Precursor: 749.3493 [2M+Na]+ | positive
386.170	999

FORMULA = C18H25N3O5
FRAGMENTS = 386.170 C18H25N3NaO5+
INSTRUMENT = Bruker timsTOF Pro 2
COLLISION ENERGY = 20 eV
CCS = 263.2
